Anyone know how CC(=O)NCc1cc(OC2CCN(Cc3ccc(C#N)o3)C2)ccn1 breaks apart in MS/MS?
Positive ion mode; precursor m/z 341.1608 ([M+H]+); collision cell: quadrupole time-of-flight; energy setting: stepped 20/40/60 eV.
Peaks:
# abundant [30-100%]
106.030, 167.082, 175.088, 341.161
# less abundant [5-30%]
78.035, 108.045, 125.072, 149.072
